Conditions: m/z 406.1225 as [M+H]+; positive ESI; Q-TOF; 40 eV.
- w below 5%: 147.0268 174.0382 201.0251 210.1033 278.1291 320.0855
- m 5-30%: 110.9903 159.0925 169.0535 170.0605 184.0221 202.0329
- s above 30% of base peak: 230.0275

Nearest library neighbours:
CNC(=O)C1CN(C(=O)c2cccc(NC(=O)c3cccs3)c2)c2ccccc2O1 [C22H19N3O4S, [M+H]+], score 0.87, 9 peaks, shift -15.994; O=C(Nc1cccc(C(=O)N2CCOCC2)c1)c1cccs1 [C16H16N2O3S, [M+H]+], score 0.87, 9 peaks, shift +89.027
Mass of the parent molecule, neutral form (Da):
405.1147
Best-fit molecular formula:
C22H19N3O3S
What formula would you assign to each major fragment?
230.0275 C12H8NO2S+, 202.0329 C11H8NOS+, 184.0221 C11H6NS+, 159.0925 C10H11N2+, 110.9903 C5H3OS+
Which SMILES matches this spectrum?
O=C(Nc1ccccc1N1CCCC1=O)c1cccc(NC(=O)c2cccs2)c1
